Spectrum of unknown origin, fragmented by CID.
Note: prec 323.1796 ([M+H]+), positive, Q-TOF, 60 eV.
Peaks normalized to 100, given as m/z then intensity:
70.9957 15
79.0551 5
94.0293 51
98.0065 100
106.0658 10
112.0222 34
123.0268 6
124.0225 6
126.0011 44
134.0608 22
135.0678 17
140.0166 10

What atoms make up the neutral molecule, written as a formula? C17H26N2O2S
Predicted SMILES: CCOC1CC2(CCN(Cc3cnc(C4CCCO4)s3)C2)C1
Compound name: 2-ethoxy-6-{[2-(oxolan-2-yl)-1,3-thiazol-5-yl]methyl}-6-azaspiro[3.4]octane
